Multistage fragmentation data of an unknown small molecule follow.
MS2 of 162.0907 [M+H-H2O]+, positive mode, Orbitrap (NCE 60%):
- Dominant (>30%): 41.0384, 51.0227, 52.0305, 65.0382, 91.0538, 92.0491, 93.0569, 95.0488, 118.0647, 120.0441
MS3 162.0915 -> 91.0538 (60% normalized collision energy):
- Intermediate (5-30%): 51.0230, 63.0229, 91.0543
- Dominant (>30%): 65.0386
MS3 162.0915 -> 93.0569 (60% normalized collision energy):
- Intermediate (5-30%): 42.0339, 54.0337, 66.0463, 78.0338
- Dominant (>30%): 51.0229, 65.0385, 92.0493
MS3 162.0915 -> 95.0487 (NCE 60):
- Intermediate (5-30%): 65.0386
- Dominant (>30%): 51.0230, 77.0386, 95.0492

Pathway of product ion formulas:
C10H12NO+ -(C3H5NO)-> C7H7+
C10H12NO+ -(C4H5O)-> C6H7N+
{"formula": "C10H13NO2", "smiles": "Cc1cc(C(=O)O)c(C)n1C1CC1", "name": "1-cyclopropyl-2,5-dimethyl-1H-pyrrole-3-carboxylic acid"}
